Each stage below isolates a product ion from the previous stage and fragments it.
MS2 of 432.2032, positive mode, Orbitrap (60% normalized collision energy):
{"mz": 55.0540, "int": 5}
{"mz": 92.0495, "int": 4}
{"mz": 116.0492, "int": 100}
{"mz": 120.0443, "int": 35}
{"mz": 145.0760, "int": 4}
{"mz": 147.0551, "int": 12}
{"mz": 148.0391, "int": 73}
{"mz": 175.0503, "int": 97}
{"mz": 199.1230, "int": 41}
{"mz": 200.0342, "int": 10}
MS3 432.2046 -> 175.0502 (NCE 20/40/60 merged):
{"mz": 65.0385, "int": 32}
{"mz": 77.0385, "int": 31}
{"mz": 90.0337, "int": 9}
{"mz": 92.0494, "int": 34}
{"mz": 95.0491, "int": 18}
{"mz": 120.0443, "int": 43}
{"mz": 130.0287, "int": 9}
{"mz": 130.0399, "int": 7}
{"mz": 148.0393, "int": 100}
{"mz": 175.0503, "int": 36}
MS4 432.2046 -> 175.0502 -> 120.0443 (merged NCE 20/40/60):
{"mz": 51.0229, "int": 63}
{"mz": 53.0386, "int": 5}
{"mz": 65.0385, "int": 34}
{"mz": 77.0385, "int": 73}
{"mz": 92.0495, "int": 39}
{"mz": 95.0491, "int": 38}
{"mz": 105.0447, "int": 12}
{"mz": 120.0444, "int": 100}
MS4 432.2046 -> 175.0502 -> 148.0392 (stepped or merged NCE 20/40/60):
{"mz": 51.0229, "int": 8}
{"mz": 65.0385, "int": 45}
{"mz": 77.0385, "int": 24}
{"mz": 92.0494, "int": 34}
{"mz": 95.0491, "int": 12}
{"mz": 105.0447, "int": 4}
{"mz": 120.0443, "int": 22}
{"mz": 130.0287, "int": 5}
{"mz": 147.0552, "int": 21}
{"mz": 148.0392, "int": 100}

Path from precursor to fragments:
C24H26N5O3+ -(C15H19N3O)-> C9H7N2O2+ -(C2HNO)-> C7H6NO+
C24H26N5O3+ -(C15H19N3O)-> C9H7N2O2+ -(CHN)-> C8H6NO2+
Adduct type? [M+H]+
Give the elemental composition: C24H25N5O3
Assigned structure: c1cc(C#N)ccc1CN1CCC(NC(=O)CC2NC(=O)c3ccccc3NC2=O)CC1
